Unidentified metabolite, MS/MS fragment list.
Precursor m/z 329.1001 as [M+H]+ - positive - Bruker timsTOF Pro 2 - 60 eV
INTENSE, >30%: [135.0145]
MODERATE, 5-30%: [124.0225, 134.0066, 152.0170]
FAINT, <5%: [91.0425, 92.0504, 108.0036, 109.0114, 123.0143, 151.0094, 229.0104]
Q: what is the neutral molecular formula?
C14H20N2O3S2
Canonical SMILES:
CN(C(CO)C(C)(C)C)S(=O)(=O)c1cnc2ccsc2c1
Compound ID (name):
N-(1-hydroxy-3,3-dimethylbutan-2-yl)-N-methylthieno[3,2-b]pyridine-6-sulfonamide
